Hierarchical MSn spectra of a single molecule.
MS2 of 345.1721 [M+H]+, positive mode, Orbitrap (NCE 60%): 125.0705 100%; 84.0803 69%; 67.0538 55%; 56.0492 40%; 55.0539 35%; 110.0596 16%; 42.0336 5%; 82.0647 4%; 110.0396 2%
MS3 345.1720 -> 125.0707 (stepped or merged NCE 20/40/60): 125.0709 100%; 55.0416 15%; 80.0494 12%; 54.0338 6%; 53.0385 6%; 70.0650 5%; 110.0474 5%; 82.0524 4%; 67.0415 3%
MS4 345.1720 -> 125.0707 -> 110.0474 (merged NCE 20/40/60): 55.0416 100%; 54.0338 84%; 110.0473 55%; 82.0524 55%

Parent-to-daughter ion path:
C18H22FN4O2+ -(C12H13FN2O)-> C6H9N2O+ -(CH3)-> C5H6N2O+
1. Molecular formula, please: C18H21FN4O2
2. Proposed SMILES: c1cccc(NC(=O)N2CCC(Oc3ncc(CC)cn3)CC2)c1F
